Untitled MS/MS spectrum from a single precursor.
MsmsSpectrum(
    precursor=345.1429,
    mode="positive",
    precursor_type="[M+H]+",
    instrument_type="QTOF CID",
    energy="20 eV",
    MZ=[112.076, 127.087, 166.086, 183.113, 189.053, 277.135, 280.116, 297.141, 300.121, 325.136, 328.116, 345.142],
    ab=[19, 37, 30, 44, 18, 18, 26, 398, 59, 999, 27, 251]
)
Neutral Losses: FH (hydrogen fluoride) to 325.136; CH3NO (formamide (or NH3 + CO)) to 300.121
Formula: C16H19F3N2O3
Smiles: C(=O)(C(C)Oc1ccccc1C(F)(F)F)N1CCC(C(N)=O)CC1
